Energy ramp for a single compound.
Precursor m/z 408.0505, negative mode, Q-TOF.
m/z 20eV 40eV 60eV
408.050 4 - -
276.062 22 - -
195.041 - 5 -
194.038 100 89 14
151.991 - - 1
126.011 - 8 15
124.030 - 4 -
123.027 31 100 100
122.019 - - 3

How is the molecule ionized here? [M-H]-. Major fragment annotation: 123.027 C7H7S-. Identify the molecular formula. C19H20ClNO3S2. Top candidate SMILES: Cc1ccc(SCCNC(=O)C2(S(=O)(=O)c3ccc(Cl)cc3)CC2)cc1.
